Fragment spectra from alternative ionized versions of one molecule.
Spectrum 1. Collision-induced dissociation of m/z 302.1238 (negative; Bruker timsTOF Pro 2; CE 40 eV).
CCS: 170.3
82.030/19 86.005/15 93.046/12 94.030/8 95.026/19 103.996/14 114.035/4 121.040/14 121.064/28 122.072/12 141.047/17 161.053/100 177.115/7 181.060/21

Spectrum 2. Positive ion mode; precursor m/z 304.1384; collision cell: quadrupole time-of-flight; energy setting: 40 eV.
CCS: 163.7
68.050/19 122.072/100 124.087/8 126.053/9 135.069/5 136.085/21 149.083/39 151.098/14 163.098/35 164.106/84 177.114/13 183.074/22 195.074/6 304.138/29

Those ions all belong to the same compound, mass 303.1311 from 302.1238 as [M-H]-; 303.1311 from 304.1384 as [M+H]+.
FORMULA	C12H16F3N5O
FRAGMENTS	from the [M-H]- precursor, 181.060 C6H8F3N2O-, 161.053 C6H7F2N2O-, 141.047 C6H6FN2O-, 86.005 C3HFNO-, 82.030 C4H4NO-
SMILES	O=C(CN1CCn2c(nnc2C2CC2)C1)NCC(F)(F)F
